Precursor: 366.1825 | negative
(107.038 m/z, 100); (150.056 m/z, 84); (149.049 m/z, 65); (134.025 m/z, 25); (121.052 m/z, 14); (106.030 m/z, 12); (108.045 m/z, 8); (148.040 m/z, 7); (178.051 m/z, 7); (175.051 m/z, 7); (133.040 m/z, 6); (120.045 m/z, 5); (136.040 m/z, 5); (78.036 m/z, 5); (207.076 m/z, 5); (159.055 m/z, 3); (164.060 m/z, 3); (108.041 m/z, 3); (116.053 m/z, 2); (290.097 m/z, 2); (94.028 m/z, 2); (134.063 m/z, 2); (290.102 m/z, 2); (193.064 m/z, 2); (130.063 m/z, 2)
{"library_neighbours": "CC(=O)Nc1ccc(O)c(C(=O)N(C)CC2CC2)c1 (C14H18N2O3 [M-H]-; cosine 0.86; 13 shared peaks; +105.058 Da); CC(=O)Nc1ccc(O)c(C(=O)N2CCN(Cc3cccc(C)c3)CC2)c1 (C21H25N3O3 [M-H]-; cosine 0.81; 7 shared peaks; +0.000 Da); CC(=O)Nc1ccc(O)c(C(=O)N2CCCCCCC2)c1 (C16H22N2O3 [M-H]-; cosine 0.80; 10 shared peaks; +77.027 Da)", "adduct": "[M-H]-", "formula": "C21H25N3O3", "precursor_ion": "C21H24N3O3-", "fragments": "150.056 C8H8NO2-, 149.049 C8H7NO2-, 134.025 C7H4NO2-, 121.052 C7H7NO-, 107.038 C6H5NO-", "smiles": "C1CCN(c2ccccc2CN(C)C(=O)c2cc(NC(C)=O)ccc2O)C1", "instrument": "Bruker timsTOF Pro 2", "collision_energy": "60 eV", "ccs": "194.0"}
